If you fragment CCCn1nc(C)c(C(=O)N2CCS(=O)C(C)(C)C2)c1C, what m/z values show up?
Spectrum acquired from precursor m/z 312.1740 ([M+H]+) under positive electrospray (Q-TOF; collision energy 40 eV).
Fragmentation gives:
* 77.006 -> 22 C2H5OS+
* 97.076 -> 21 C5H9N2+
* 98.060 -> 22 C5H8NO+
* 123.056 -> 100 C6H7N2O+
* 138.116 -> 16 C8H14N2+
* 139.123 -> 37 C8H15N2+
* 165.103 -> 99 C9H13N2O+
* 183.113 -> 7
* 194.129 -> 14 C10H16N3O+
* 208.145 -> 9 C11H18N3O+
* 236.177 -> 9 C13H22N3O+
* 312.174 -> 11 C15H26N3O2S+
Collision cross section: 174.9
